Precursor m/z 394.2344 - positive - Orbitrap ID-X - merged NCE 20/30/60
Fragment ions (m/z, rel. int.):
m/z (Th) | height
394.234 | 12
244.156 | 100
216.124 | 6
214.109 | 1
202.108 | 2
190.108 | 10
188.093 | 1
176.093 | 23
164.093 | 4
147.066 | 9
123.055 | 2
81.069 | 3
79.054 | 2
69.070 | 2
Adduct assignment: [M+H]+. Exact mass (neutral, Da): 393.2277. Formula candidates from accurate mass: C19H37FNO2PS (+1.2 ppm), C21H27N7O (-1.5 ppm), C20H31N3O5 (+1.9 ppm); 22 CHNOPSFCl formulas within 5 ppm. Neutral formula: C21H27N7O. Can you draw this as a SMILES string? Cc1nc(N2CCC(COc3cc(C4CCC4)ncn3)CC2)c2cnn(C)c2n1.
